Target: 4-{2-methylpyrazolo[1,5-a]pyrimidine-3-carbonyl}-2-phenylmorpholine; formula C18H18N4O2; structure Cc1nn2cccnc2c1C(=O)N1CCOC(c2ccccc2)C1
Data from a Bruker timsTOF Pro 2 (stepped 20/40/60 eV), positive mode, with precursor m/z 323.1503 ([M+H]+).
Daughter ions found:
79.030;28 105.045;138 132.056;71[C7H6N3+] 160.051;999[C8H6N3O+]
Ion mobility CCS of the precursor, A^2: 174.9
